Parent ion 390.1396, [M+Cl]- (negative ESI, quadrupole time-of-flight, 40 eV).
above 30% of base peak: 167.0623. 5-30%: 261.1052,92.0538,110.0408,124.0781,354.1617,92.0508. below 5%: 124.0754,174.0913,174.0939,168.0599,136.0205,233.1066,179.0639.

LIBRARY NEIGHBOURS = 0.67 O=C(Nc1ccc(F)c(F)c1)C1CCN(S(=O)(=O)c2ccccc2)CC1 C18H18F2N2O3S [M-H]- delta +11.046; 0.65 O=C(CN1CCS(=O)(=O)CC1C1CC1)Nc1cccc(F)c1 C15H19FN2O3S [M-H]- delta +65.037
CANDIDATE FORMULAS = C20H22FN3O2 (+1.7 ppm), C13H30N3O4PS (+2.1 ppm), C12H23F6N3O2 (+2.1 ppm), C13H19F2N9O (+6.0 ppm); 49 CHNOPSFCl formulas within 10 ppm
FORMULA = C20H22FN3O2
FRAGMENTS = 354.1617 C20H21FN3O2-, 167.0623 C8H8FN2O-, 110.0408 C6H5FN-
SMILES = O=C(CN1CCC(C(=O)Nc2ccccc2)CC1)Nc1ccc(F)cc1
NAME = 1-{[(4-fluorophenyl)carbamoyl]methyl}-N-phenylpiperidine-4-carboxamide
